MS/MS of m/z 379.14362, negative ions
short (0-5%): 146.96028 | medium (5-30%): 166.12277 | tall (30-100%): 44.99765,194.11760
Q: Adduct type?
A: [M+HCOO]-
Q: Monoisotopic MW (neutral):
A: 334.1448
Q: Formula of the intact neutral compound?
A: C18H23ClN2O2
Q: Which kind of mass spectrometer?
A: Orbitrap ID-X
Q: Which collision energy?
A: NCE 60
